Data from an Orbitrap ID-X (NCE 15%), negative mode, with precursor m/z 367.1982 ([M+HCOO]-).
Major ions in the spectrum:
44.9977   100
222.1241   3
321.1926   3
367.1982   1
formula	C16H26N4O3
fragments	222.1241 C11H16N3O2-
groups	amide; urea; piperidine
smiles	Cc1cc(CC(=O)NC2CCN(C(=O)NC(C)(C)C)CC2)no1
